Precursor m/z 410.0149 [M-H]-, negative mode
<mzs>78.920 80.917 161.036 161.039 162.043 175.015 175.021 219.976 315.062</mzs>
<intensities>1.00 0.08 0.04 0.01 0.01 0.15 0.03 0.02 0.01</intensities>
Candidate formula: C19H14BrN3O3. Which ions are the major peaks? 175.015 C8H3N2O3-, 161.036 C8H5N2O2-, 78.920 Br-. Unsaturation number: 14. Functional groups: amide; benzene ring; pyridine; aryl bromide. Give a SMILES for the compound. Cc1cc(C(=O)Nc2ccc3c(c2)oc(=O)n3C)c2cc(Br)ccc2n1. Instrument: Bruker timsTOF Pro 2. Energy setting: 60 eV. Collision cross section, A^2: 192.3.
